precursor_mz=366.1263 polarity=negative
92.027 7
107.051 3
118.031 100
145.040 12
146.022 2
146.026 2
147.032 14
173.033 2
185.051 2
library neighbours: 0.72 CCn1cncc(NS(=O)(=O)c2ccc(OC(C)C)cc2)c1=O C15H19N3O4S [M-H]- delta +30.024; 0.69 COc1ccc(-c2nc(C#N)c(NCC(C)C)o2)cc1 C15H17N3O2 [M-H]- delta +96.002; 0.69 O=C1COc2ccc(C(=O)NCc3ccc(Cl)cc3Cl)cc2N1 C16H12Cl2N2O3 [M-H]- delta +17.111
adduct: [M-H]-
candidate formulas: C11H20F2N7O3P (+0.7 ppm), C13H18FN9OS (-0.9 ppm), C20H18FN3O3 (+1.0 ppm), C11H25Cl2F2N5O2 (-4.8 ppm), C12H25ClF3N3O2S (+7.5 ppm); 90 CHNOPSFCl formulas within 10 ppm
formula: C20H18FN3O3
precursor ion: C20H17FN3O3-
fragments: 145.040 C8H5N2O-
groups: amide; methoxy; benzene ring; pyrazole; aryl fluoride
smiles: COc1ccc(-n2cc(O)c(C(=O)NC3(c4cccc(F)c4)CC3)n2)cc1
instrument: Bruker timsTOF Pro 2
collision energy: 60 eV
ccs: 198.7
